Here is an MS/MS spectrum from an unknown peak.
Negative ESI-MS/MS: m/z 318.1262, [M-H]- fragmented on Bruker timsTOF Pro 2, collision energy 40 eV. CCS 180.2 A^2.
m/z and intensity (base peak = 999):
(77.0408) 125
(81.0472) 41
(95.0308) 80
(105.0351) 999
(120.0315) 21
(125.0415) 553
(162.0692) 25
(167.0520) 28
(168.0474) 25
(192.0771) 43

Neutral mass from [M-H]-: 318.1262 + 1.0073 = 319.1335 Da.
Mass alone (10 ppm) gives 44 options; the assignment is C16H18FN3O3, error +0.8 ppm, RDBE 9.
Can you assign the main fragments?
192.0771 C9H10N3O2-, loss of C7H7FO
125.0415 C7H6FO-, loss of C9H11N3O2
105.0351 C7H5O-, loss of C9H12FN3O2
95.0308 C6H4F-, loss of C10H13N3O3
Fragments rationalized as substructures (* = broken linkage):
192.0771 *C(=O)NC1CCOC1c1cnn(C)c1
125.0415 *c1ccc(CO)c(F)c1
105.0351 *c1ccc(CO)c(*)c1
95.0308 *c1ccc(*)c(F)c1
The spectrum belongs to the C16H18FN3O3 compound c1nn(C)cc1C1OCCC1NC(=O)c1ccc(CO)c(F)c1.
